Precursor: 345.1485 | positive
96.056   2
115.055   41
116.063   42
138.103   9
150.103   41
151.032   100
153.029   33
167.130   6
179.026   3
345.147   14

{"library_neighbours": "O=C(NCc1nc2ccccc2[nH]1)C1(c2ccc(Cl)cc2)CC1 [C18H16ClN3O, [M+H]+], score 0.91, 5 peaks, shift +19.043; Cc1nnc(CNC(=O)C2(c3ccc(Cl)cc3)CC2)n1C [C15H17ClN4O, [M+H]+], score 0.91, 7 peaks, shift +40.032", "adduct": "[M+H]+", "candidate_formulas": "C18H21ClN4O (+2.4 ppm), C13H18F6N4 (-6.8 ppm), C8H16F4N10O (-9.4 ppm); 69 CHNOPSFCl formulas within 10 ppm", "formula": "C18H21ClN4O", "smiles": "O=C(NCc1nnc2n1CCCCC2)C1(c2cccc(Cl)c2)CC1", "instrument": "Bruker timsTOF Pro 2", "collision_energy": "40 eV", "ccs": "186.6"}
